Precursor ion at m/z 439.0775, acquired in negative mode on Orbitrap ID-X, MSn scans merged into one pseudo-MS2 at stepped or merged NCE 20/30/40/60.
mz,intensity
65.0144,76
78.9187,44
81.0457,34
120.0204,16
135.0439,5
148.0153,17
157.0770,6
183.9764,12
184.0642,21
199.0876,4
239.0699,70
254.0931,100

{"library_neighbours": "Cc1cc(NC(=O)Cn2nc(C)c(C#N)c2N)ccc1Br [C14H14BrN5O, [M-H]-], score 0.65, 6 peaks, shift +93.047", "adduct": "[M-H]-", "formula": "C21H21BrN4O2", "fragments": "254.0931 C14H12N3O2-, 239.0699 C13H9N3O2-, 184.0642 C11H8N2O-, 183.9764 C7H7BrN-, 120.0204 C5H2N3O-, 81.0457 C4H5N2-, 78.9187 Br-, 65.0144 C3HN2-", "smiles": "Cc1cc(Br)ccc1NC(=O)CN(C)C(=O)c1cc(Cc2ccccc2)[nH]n1"}
